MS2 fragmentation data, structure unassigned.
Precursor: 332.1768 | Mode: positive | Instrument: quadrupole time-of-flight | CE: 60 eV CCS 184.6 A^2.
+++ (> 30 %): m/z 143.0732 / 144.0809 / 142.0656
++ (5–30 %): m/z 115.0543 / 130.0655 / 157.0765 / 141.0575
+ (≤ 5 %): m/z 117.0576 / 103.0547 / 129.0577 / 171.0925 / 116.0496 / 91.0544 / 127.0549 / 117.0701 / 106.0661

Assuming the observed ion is [M+H]+, M is 332.1768 - 1.0073 = 331.1695 Da.
Formula: C21H21N3O, +3.2 ppm, RDBE 13 (one of 34 candidates at 10 ppm).
Breaking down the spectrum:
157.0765 C10H9N2+, loss of C11H13NO
144.0809 C10H10N+, loss of C11H12N2O
143.0732 C10H9N+, loss of C11H13N2O
142.0656 C10H8N+, loss of C11H14N2O
141.0575 C10H7N+, loss of C11H15N2O
130.0655 C9H8N+, loss of C12H14N2O
115.0543 C9H7+, loss of C12H15N3O
Structural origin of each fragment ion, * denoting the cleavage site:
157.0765 *N(*)Cc1cccc2cnccc12
144.0809 *Cc1cccc2cnccc12
143.0732 *Cc1cccc2cnccc12
142.0656 *Cc1cccc2cnccc12
Compound: CN(Cc1cccc2cnccc12)C1CCN(c2ccccc2)C1=O; Formula: C21H21N3O
Some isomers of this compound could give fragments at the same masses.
